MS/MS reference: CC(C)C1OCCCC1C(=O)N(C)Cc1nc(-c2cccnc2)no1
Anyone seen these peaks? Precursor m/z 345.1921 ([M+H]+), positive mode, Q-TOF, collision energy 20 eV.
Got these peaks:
m=191.093 h=100 / m=345.192 h=52 / m=127.112 h=23 / m=155.107 h=14 / m=109.102 h=9 /
m=148.051 h=5 / m=71.050 h=4 / m=137.097 h=3 / m=226.144 h=2 / m=327.181 h=2
